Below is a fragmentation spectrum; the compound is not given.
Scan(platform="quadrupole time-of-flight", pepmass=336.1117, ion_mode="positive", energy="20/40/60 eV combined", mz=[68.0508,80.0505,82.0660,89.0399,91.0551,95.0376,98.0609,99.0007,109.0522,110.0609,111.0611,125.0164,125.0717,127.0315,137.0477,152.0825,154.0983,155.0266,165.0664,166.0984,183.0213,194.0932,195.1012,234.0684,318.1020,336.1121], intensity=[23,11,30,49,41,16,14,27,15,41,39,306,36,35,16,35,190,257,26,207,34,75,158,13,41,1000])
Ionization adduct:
[M+H]+
So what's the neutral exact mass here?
335.1037
Deduce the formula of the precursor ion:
C16H19ClN3O3+
Propose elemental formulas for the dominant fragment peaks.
318.1020 C16H17ClN3O2+, 194.0932 C9H12N3O2+, 166.0984 C8H12N3O+, 155.0266 C8H8ClO+, 154.0983 C7H12N3O+, 125.0164 C7H6Cl+, 91.0551 C7H7+, 89.0399 C7H5+
What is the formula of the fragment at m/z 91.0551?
C7H7+
Losses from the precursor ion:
H2O (water) to 318.1020
Diagnostic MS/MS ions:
125.0164 = chlorobenzyl
Which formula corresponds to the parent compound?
C16H18ClN3O3
Compute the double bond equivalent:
9
Predicted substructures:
amide; benzene ring; pyrrolidine; aryl chloride
Can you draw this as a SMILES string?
C(Oc1cccc(Cl)c1C)C(=O)N1CCC(c2nc(C)no2)C1
